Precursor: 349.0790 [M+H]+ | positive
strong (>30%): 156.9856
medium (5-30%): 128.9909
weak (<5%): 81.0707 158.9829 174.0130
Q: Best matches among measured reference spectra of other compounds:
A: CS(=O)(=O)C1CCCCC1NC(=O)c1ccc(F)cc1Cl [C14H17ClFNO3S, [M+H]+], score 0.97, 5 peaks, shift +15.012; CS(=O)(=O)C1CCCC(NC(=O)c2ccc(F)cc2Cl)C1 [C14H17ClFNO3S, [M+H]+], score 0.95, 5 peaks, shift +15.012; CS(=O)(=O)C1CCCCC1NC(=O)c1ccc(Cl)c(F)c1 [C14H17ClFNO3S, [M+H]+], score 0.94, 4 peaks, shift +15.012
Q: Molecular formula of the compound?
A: C14H18ClFN2O3S
Q: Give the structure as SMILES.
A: CS(=O)(=O)NC1CCCC1CNC(=O)c1ccc(F)cc1Cl
Q: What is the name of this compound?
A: 2-chloro-4-fluoro-N-[(2-methanesulfonamidocyclopentyl)methyl]benzamide
Q: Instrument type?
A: Bruker timsTOF Pro 2
Q: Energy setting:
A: 40 eV
Q: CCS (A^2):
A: 173.1
